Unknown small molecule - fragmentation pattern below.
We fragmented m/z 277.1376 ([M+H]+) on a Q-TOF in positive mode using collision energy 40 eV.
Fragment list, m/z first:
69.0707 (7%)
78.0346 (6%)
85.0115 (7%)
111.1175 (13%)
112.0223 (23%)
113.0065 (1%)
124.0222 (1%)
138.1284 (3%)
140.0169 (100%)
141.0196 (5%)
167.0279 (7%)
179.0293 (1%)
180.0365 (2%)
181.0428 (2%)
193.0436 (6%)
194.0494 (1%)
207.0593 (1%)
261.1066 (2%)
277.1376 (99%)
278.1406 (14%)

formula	C15H20N2OS
smiles	Cc1cc2c(=O)[nH]c(C3CCCC(C)(C)C3)nc2s1
